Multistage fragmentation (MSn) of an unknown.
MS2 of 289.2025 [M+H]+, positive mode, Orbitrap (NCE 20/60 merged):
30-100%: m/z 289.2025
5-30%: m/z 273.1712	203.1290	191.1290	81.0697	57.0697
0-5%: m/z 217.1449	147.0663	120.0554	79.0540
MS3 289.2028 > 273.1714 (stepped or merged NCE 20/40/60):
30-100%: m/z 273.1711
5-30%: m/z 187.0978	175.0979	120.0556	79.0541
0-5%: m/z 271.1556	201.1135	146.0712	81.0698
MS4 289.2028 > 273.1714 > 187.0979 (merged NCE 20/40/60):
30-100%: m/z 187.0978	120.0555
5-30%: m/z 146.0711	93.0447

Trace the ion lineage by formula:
C16H25N4O+ -(CH4)-> C15H21N4O+ -(C5H10O)-> C10H11N4+
1. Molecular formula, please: C16H24N4O
2. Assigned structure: CC(C)(C)c1cc2c(N3CCC(CO)CC3)nccn2n1
